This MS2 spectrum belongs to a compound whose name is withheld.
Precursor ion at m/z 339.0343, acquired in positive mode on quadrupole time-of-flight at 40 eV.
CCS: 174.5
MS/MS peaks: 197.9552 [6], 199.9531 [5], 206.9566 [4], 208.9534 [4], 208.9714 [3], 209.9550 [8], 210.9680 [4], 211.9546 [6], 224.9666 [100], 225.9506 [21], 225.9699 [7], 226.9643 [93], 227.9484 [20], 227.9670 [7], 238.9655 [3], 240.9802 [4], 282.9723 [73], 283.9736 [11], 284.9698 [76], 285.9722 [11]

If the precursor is [M+H]+, then M = 339.0343 - 1.0073 = 338.0270 Da.
Allowing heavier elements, C14H15BrN2O3 fits at +1.2 ppm (RDBE 8).
Major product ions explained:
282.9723 C10H8BrN2O3+, loss of butene (C4H8)
224.9666 C8H6BrN2O+, loss of C6H10O2
208.9714 C8H6BrN2+, loss of C6H10O3
206.9566 C8H4BrN2+, loss of C6H12O3
Fragments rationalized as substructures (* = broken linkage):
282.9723 *OC(=O)Cn1cnc2ccc(Br)cc2c1=O
224.9666 *n1cnc2ccc(Br)cc2c1=O
In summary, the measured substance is CC(C)(C)OC(=O)Cn1cnc2ccc(Br)cc2c1=O, of composition C14H15BrN2O3.
